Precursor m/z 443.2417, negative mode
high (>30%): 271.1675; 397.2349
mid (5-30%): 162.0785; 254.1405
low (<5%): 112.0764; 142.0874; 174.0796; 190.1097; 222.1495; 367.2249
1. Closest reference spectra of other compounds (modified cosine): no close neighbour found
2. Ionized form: [M+HCOO]-
3. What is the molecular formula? C21H30N6O2
4. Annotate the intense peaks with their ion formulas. 397.2349 C21H29N6O2-, 271.1675 C14H19N6-, 162.0785 C7H8N5-
5. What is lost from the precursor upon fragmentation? CH2O2 (formic acid from the adduct) to 397.2349
6. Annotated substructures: amide; pyrrolidine; pyrazole; pyrimidine
7. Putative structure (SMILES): Cc1nc(N2CCC3(NC(=O)CC4CCOCC4)CCCC23)c2cnn(C)c2n1
8. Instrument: Bruker timsTOF Pro 2
9. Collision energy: 40 eV
10. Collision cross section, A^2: 212.8
